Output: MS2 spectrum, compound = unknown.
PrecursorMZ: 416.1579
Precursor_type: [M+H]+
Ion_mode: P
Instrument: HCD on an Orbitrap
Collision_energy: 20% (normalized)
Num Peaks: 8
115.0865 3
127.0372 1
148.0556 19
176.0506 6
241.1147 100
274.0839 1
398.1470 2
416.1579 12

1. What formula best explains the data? C22H20F3N3O2
2. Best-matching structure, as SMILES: c1[nH]c2ccc(F)cc2c1CC(=O)NC1CCCN(Cc2ccc(F)cc2F)C1=O
